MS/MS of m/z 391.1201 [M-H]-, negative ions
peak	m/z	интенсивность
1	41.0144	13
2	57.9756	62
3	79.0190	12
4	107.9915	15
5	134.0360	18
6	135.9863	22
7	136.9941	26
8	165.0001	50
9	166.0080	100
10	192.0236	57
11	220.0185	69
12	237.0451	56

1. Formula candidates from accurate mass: C16H20N6O4S (+1.8 ppm), C14H22F2N6OS2 (+2.3 ppm), C13H18F6N4O3 (-2.4 ppm); 80 CHNOPSFCl formulas within 5 ppm
2. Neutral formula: C16H20N6O4S
3. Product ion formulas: 237.0451 C9H9N4O2S-; 220.0185 C9H6N3O2S-; 192.0236 C8H6N3OS-; 166.0080 C6H4N3OS-; 165.0001 C6H3N3OS-; 134.0360 C6H4N3O-; 41.0144 CHN2-
4. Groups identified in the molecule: amide, imide, urea, thioether, furan
5. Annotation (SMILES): C1CC1NC(=O)NC(=O)C(C)Sc1nnc(-c2ccco2)n1CCC(N)=O
6. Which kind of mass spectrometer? Orbitrap ID-X, MSn scans merged into one pseudo-MS2
7. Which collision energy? stepped or merged NCE 15/20/40/60
